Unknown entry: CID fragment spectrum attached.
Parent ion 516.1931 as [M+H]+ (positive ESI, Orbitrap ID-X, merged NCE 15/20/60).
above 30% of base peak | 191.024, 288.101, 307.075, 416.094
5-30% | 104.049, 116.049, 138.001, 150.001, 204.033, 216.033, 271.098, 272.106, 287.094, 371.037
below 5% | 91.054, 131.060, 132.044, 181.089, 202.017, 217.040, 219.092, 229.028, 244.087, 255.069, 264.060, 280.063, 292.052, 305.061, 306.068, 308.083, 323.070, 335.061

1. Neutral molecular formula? C24H30ClN7O2S
2. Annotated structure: CN1CCN(Cc2ccc(Nc3ncc(Cl)c(Nc4ccccc4S(=O)(=O)N(C)C)n3)cc2)CC1
3. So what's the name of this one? Dubermatinib
